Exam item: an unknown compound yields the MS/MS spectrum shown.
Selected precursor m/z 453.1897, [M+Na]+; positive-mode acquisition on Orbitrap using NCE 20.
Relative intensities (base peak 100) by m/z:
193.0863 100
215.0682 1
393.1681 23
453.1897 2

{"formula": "C24H30O7", "smiles": "C=CCc1cc(OC)c(OC(C)C(OC(C)=O)c2ccc(OC)c(OC)c2)c(OC)c1", "name": "Maceneolignan H", "reported_from": "Myristica fragrans"}
